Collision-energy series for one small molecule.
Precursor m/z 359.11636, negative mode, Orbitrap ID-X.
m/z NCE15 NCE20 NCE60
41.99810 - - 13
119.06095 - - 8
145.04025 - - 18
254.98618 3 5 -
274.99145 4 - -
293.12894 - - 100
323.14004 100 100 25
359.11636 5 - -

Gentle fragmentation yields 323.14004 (C19H19N2O3-) as the main ion, while stronger fragmentation makes 293.12894 (C18H17N2O2-) the main ion.
ADDUCT	[M+Cl]-
FORMULA	C19H20N2O3
SMILES	O=C(Nc1cnc2c(c1)COCC2)c1cccc(C2CCOC2)c1
